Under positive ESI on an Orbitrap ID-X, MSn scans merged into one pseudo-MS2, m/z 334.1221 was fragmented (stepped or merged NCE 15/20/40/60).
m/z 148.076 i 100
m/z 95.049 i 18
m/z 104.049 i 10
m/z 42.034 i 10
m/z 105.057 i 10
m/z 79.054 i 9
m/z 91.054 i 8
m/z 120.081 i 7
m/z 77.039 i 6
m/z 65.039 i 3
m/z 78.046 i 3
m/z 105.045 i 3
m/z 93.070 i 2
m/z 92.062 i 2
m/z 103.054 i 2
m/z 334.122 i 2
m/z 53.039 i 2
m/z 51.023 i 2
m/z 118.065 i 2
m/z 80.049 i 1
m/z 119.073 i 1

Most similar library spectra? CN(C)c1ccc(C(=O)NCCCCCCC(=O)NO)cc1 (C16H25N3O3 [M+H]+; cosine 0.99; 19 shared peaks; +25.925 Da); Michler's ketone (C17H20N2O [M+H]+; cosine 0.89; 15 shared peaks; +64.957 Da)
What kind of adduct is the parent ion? [M+H]+
Candidate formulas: C16H19N3O3S (+0.3 ppm), C15H21ClFNO4 (+1.5 ppm), C10H20N7O2PS (+3.4 ppm), C14H24NO4PS (-4.6 ppm); 35 CHNOPSFCl formulas within 5 ppm
Neutral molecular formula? C16H19N3O3S
Enter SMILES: CCOC(=O)c1sc(NC(=O)c2ccc(N(C)C)cc2)nc1C
